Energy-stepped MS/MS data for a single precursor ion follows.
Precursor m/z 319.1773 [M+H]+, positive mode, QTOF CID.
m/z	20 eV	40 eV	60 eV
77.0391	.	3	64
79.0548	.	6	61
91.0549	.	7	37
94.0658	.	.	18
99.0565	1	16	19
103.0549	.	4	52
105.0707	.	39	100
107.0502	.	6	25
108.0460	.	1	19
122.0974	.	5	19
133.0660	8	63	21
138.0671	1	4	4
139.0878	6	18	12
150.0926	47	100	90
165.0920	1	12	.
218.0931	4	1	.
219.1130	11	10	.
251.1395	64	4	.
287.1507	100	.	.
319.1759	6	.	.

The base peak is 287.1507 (C15H19N4O2+) when the collision energy is low and 105.0707 (C8H9+) when it is high.
Q: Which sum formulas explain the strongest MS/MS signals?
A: 287.1507 C15H19N4O2+; 251.1395 C13H19N2O3+; 219.1130 C12H15N2O2+; 165.0920 C10H13O2+; 150.0926 C9H12NO+; 139.0878 C7H11N2O+; 133.0660 C9H9O+; 122.0974 C8H12N+
Q: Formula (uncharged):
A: C16H22N4O3
Q: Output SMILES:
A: COCc1ccc(C2CCCN2C(=O)NCCn2ccnc2)o1
Q: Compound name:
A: N-[2-(1H-imidazol-1-yl)ethyl]-2-[5-(methoxymethyl)furan-2-yl]pyrrolidine-1-carboxamide
